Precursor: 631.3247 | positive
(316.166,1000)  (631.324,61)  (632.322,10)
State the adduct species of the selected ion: [2M+H]+. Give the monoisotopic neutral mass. 315.1583. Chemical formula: C17H21N3O3. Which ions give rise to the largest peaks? 316.166 C17H22N3O3+. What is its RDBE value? 9. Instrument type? Bruker timsTOF Pro 2. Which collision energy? 20 eV. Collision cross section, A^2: 255.5.
